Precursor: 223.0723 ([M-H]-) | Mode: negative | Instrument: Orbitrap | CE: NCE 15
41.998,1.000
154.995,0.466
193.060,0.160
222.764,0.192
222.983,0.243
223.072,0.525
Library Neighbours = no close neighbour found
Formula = C10H12N2O4
Precursor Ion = C10H11N2O4-
Fragments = 41.998 CNO-
